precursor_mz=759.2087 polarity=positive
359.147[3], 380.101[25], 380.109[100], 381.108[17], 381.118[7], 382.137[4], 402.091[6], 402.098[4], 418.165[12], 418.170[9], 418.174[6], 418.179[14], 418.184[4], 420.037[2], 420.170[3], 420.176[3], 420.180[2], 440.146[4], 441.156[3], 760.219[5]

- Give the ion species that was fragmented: [2M+H]+
- Provide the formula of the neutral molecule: C20H17N3O3S
- Instrument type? Bruker timsTOF Pro 2
- CE: 20 eV
- Collision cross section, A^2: 260.4
